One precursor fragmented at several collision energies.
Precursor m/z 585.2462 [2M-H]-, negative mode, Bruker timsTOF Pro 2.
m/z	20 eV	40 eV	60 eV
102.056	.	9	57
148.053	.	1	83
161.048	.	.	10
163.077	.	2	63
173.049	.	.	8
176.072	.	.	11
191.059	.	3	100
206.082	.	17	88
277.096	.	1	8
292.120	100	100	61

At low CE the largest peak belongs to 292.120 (C15H18NO5-); by high CE, 191.059 (C10H9NO3-) is largest.
MS2 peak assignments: 292.120 C15H18NO5-; 206.082 C11H12NO3-; 191.059 C10H9NO3-; 176.072 C10H10NO2-; 163.077 C10H11O2-; 161.048 C9H7NO2-; 148.053 C9H8O2-; 102.056 C4H8NO2-
Assigned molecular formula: C15H19NO5
Resolved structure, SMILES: c1(OC)ccc2c(c1)CC(C(=O)NCC(C)C(=O)O)CO2
